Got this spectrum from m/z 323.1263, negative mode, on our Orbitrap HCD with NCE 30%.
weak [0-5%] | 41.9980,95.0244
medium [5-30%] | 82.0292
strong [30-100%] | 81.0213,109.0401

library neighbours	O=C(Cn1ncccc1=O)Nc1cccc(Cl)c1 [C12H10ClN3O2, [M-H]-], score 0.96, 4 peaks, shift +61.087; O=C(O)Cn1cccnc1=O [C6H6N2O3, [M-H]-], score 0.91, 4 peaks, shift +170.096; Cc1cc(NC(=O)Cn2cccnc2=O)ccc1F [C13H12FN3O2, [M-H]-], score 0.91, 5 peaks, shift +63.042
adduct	[M-H]-
neutral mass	324.1335
formula	C16H16N6O2
diagnostic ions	41.9980 = cyanate
smiles	c1(CNC(=O)Cn2ncccc2=O)cncc(-c2ccnn2C)c1
